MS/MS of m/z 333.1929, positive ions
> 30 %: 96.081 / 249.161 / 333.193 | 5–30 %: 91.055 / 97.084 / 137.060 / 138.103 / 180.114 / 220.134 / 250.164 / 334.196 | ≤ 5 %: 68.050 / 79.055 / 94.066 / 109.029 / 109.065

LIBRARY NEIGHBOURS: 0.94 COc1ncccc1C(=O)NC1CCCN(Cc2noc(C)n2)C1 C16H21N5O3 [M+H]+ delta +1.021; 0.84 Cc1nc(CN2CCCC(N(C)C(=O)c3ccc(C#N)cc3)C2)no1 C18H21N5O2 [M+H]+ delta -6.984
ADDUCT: [M+H]+
NEUTRAL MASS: 332.1848
FORMULA: C17H24N4O3
FRAGMENTS: 249.161 C14H21N2O2+; 137.060 C8H9O2+; 96.081 C6H10N+
SMILES: Cc1nc(CN2CCCC(NC(=O)c3occc3C(C)C)C2)no1
INSTRUMENT: Bruker timsTOF Pro 2
COLLISION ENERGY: 20/40/60 eV combined
CCS: 182.0
